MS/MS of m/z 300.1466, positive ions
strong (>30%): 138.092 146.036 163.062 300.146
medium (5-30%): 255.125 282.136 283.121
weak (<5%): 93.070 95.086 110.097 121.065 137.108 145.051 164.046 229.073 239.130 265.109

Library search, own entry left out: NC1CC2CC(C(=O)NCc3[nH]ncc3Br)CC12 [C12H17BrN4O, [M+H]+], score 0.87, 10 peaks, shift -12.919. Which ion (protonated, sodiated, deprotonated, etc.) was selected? [M+H]+. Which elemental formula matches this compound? C15H17N5O2. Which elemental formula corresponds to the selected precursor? C15H18N5O2+. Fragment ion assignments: 283.121 C15H15N4O2+; 282.136 C15H16N5O+; 255.125 C14H15N4O+; 163.062 C7H7N4O+; 146.036 C7H4N3O+; 138.092 C8H12NO+; 121.065 C8H9O+. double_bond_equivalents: 10. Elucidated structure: O=C1CCC(NC(=O)c2cn3cccnc3n2)C(C2CC2)N1. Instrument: Bruker timsTOF Pro 2. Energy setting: 20 eV. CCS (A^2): 176.4.
